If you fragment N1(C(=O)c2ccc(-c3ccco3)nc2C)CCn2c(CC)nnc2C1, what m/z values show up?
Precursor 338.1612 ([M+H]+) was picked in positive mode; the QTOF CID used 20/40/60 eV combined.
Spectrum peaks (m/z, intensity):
338.1627 100 C18H20N5O2+
213.0671 3 C12H9N2O2+
186.0559 48 C11H8NO2+
158.0608 17 C10H8NO+
140.0505 6 C10H6N+
131.0500 5
130.0661 17 C9H8N+
103.0552 17
77.0399 3 C6H5+
